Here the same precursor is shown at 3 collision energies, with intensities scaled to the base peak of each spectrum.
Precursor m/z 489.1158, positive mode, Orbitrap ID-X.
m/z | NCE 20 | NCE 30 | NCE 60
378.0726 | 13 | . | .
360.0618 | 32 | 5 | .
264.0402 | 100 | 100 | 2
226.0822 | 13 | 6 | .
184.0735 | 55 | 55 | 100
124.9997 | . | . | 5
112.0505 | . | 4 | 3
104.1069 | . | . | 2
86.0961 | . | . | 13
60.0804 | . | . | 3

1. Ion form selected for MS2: [M]+
2. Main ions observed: 378.0726 C10H22NO10P2+; 360.0618 C10H20NO9P2+; 226.0822 C9H12N3O4+; 184.0735 C5H15NO4P+; 86.0961 C5H12N+
3. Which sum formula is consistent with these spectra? C14H27N4O11P2+
4. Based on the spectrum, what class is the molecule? Pyrimidine ribonucleotides
5. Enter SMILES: C[N+](C)(C)CCOP(=O)(O)OP(=O)(O)OCC1OC(n2ccc(N)nc2=O)C(O)C1O
6. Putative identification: CDP-choline
